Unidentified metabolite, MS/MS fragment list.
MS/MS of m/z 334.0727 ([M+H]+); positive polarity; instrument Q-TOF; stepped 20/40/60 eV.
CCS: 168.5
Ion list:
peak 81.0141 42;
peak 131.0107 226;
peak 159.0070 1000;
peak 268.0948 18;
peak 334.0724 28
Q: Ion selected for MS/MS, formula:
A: C14H15F3NO3S+
Q: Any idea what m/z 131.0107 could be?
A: C6H2F3+
Q: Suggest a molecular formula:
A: C14H14F3NO3S
Q: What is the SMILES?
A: O=C(c1cc(F)c(F)c(F)c1)N(C1CC1)C1CCS(=O)(=O)C1
